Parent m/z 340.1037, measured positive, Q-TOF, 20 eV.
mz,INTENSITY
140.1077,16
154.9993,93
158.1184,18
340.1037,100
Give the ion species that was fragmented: [M+H]+
What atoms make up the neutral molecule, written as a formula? C16H21NO3S2
Deduced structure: O=C(O)CCC1CCCN(C(=O)C2SCCc3sccc32)C1
